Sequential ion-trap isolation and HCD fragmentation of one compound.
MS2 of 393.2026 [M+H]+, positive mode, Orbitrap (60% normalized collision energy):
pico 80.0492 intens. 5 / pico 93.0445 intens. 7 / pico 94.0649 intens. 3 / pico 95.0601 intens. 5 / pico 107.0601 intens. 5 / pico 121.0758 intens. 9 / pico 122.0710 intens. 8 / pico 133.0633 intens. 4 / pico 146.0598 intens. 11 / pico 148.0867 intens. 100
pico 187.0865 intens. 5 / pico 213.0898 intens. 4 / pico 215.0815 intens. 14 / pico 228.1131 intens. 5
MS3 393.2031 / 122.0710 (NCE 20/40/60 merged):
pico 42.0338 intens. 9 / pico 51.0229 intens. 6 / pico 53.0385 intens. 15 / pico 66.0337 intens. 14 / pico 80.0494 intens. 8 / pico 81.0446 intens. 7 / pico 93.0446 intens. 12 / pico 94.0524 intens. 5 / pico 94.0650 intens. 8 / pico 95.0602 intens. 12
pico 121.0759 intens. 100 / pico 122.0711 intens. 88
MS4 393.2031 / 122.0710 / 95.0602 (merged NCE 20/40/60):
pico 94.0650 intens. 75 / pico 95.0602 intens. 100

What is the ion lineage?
C21H25N6O2+, minus C15H17N3O2 gives C6H8N3+, minus CHN gives C5H7N2+
{"formula": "C21H24N6O2", "smiles": "COc1cccc(-c2cc(C(=O)N(C)C3CN(c4ccc(C)nn4)C3)n(C)n2)c1"}
